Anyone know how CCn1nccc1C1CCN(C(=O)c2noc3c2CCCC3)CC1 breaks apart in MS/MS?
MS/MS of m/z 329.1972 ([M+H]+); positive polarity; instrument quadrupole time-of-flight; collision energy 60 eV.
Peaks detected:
ABUNDANT (>30%):
81.045 / 95.061 / 107.062 / 109.077 / 121.076 / 123.092 / 135.092 / 137.108
LESS ABUNDANT (5-30%):
77.039 / 80.050 / 93.058 / 94.065 / 108.081 / 119.061 / 150.056 / 151.122
CCS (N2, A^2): 188.3
